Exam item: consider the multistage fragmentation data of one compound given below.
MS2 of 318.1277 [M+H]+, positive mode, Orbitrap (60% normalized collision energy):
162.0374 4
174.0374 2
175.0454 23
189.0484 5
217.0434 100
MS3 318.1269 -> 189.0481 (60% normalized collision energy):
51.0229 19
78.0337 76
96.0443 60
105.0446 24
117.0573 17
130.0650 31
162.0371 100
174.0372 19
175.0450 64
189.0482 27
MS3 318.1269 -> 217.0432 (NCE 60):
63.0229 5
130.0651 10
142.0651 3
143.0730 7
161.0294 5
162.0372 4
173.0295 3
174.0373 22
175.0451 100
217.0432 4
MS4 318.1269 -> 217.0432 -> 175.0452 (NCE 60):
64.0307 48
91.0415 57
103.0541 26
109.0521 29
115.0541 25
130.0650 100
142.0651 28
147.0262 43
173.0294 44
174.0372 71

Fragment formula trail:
C16H20N3O2S+ -(C6H11NO2)-> C10H9N2S+
C16H20N3O2S+ -(C5H11NO)-> C11H9N2OS+ -(CNO)-> C10H9NS+
Formula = C16H19N3O2S
Smiles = O=C(NCc1ccnc(-c2cccs2)c1)NC1CCOCC1
